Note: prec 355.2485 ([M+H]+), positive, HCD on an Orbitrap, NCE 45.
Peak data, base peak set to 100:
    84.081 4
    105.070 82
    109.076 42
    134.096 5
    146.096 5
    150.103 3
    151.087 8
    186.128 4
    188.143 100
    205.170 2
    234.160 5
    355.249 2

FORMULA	C21H30N4O
SMILES	c1cccc(CCN2CCC(NC(=O)CCc3cnn(C)c3C)CC2)c1
